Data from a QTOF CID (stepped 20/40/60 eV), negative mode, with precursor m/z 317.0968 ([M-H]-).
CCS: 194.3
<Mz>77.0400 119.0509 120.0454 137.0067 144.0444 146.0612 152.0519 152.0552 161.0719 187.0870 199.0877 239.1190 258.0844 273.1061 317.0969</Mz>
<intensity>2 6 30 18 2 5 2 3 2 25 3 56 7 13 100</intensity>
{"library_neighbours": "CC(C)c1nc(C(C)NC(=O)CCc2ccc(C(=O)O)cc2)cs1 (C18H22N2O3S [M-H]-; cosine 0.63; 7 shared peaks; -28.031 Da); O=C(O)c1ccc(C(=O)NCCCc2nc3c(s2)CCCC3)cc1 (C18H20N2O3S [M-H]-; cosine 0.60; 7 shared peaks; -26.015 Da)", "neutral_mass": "318.1038", "formula": "C16H18N2O3S", "smiles": "CC(C)c1nc(C(C)NC(=O)c2ccc(C(=O)O)cc2)cs1"}
